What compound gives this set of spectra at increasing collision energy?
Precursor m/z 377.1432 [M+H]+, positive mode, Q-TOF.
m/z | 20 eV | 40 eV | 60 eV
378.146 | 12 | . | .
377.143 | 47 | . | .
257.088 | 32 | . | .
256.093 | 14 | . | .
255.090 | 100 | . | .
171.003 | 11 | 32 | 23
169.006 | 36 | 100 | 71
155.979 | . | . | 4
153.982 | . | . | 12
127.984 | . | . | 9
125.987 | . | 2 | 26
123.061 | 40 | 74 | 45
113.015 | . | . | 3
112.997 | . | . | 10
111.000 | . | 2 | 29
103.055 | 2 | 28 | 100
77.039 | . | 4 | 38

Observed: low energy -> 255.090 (C12H16ClN2O2+) base peak; high energy -> 103.055 (C8H7+) base peak.
Fragments: 255.090 C12H16ClN2O2+; 169.006 C8H6ClO2+; 153.982 C7H3ClO2+; 123.061 C8H8F+; 111.000 C6H4Cl+; 103.055 C8H7+; 77.039 C6H5+
Formula: C20H22ClFN2O2
Smiles: COc1ccc(Cl)cc1C(=O)N1CCN(C(C)c2cccc(F)c2)CC1
Name: 1-(5-chloro-2-methoxybenzoyl)-4-[1-(3-fluorophenyl)ethyl]piperazine
